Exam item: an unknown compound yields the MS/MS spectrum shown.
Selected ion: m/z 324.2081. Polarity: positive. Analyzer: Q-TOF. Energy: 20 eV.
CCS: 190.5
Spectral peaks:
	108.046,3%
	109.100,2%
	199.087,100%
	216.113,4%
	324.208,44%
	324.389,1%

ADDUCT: [M+H-H2O]+
FORMULA: C20H27N3O2
GROUPS: amide; alcohol; benzene ring; pyrazole
SMILES: CCc1c(C(=O)NCC2(O)CCCCCC2)cnn1-c1ccccc1
NAME: 5-ethyl-N-[(1-hydroxycycloheptyl)methyl]-1-phenyl-1H-pyrazole-4-carboxamide
